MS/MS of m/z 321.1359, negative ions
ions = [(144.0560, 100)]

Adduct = [M-H]-
Formula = C18H18N4O2
Smiles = c1cnc(-c2cccnc2)n1CCNC(=O)c1ccc(OC)cc1
Instrument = Orbitrap ID-X
Collision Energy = NCE 60%
